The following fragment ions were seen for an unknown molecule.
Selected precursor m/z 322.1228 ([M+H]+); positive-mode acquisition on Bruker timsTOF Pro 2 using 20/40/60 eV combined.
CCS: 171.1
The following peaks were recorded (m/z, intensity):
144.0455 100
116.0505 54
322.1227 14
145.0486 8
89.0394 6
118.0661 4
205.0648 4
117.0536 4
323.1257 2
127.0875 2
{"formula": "C15H19N3O3S", "smiles": "CS(=O)(=O)N1CCCC1CNC(=O)c1cccc2cc[nH]c12", "name": "N-{[(2R)-1-methanesulfonylpyrrolidin-2-yl]methyl}-1H-indole-7-carboxamide"}
